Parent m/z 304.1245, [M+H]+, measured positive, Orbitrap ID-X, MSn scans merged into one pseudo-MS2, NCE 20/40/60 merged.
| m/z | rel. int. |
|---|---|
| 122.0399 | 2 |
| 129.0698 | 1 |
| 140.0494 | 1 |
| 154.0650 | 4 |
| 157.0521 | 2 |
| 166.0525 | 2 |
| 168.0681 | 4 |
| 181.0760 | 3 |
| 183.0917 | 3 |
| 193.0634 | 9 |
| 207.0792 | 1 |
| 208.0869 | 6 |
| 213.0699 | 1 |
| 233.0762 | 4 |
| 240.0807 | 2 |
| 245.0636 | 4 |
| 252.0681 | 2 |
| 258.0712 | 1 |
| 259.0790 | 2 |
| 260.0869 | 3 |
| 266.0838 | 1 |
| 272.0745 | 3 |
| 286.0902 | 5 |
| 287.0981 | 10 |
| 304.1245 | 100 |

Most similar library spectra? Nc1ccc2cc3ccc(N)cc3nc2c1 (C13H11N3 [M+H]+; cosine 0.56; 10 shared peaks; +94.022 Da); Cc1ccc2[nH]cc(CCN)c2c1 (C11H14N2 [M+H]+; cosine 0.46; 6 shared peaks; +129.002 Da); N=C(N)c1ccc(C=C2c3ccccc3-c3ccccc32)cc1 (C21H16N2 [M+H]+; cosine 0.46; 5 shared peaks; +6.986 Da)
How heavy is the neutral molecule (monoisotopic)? 303.1172
Candidate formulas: C13H22ClN3OS (0.0 ppm), C19H14FN3 (+0.2 ppm), C16H15F2N3O (-3.6 ppm); 17 CHNOPSFCl formulas within 5 ppm
Anyone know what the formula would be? C19H14FN3
Fragment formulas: 287.0981 C19H12FN2+, 286.0902 C19H11FN2+, 208.0869 C13H10N3+, 193.0634 C12H7N3+, 168.0681 C11H8N2+
What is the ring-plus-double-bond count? 14
Structure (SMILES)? Cc1ccc(-c2cc(-c3ccc(F)cc3)nc(N)c2C#N)cc1
